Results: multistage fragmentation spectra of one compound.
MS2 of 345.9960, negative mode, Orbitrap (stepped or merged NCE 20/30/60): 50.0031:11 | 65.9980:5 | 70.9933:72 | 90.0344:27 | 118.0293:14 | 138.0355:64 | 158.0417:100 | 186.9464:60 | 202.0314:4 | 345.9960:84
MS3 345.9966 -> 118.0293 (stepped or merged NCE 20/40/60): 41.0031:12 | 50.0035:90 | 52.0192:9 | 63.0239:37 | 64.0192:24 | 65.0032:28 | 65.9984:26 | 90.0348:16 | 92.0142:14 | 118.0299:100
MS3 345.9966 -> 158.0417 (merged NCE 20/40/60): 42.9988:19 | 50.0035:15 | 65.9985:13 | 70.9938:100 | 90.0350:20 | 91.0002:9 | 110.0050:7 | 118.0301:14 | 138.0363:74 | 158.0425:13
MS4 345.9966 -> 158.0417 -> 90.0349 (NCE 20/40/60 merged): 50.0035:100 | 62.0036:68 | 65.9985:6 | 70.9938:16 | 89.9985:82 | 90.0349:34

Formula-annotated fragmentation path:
C13H8Cl2F2N3O2- -(C6H4Cl2F2N2O)-> C7H4NO-
Adduct	[M-H]-
Formula	C13H9Cl2F2N3O2
Smiles	O=C(Nc1ncc(Cl)cc1Cl)c1oc(C2CC2)nc1C(F)F
